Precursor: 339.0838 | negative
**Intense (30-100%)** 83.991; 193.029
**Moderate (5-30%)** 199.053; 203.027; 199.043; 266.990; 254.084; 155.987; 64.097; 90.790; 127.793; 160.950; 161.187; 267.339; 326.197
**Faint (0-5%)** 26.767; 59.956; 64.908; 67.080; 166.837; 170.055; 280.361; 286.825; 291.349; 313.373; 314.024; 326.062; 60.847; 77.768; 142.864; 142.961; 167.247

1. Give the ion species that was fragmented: [M-H]-
2. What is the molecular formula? C15H20N2O3S2
3. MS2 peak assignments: 266.990 C10H7N2O3S2-; 199.043 C9H11O3S-; 83.991 C3H2NS-
4. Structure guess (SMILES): CCC(NS(=O)(=O)c1ccc(OC(C)C)cc1)c1nccs1
5. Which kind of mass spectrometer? Bruker timsTOF Pro 2
6. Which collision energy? 40 eV
7. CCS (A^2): 179.8
